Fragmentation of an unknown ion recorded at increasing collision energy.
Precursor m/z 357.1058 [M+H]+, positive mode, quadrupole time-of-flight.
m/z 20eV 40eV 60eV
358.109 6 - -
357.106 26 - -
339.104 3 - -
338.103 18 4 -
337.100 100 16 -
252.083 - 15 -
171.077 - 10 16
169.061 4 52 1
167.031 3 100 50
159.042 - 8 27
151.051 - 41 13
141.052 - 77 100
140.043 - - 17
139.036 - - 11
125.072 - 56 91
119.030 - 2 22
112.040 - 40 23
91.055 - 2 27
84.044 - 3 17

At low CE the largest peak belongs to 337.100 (C16H15F2N2O4+); by high CE, 141.052 (C8H7F2+) is largest.
Q: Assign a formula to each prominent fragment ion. 337.100 C16H15F2N2O4+, 171.077 C7H11N2O3+, 169.061 C7H9N2O3+, 159.042 C8H6F3+, 141.052 C8H7F2+, 140.043 C8H6F2+. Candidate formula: C16H15F3N2O4. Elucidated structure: Cn1c(COC(=O)Cc2cccc(C(F)(F)F)c2)cc(=O)n(C)c1=O.
